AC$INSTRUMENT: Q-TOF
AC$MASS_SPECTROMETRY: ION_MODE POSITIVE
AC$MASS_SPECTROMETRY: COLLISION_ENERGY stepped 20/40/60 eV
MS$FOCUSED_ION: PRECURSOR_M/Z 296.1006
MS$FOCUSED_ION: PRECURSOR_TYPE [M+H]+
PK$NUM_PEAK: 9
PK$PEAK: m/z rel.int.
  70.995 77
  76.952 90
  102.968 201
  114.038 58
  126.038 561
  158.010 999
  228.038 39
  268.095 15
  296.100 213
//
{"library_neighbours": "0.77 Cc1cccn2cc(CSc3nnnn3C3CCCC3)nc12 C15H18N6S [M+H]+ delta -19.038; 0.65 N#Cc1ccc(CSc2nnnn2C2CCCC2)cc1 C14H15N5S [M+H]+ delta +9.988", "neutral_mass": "295.0925", "candidate_formulas": "C14H12F3N3O (+0.3 ppm), C12H17N5S2 (+2.7 ppm), C12H17F3NO2P (-5.3 ppm), C14H15F2N3S (-7.3 ppm), C8H17ClF3N3O3 (+7.7 ppm); 36 CHNOPSFCl formulas within 10 ppm", "formula": "C12H17N5S2", "smiles": "CCc1nc(CSc2nnnn2C2CCCC2)cs1", "name": "1-cyclopentyl-5-{[(2-ethyl-1,3-thiazol-4-yl)methyl]sulfanyl}-1H-1,2,3,4-tetrazole"}
